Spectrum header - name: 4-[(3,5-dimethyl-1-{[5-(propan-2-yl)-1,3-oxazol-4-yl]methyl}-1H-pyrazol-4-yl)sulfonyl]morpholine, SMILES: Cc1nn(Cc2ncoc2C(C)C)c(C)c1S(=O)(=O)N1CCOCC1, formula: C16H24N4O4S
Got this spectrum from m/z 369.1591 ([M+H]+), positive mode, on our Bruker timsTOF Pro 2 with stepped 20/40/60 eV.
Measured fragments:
LARGE: m/z 124.077 [C7H10NO+],369.160 [C16H25N4O4S+]
MEDIUM: m/z 82.029 [C4H4NO+],96.045 [C5H6NO+],96.082 [C6H10N+],97.066,246.091 [C9H16N3O3S+],282.091 [C12H16N3O3S+]
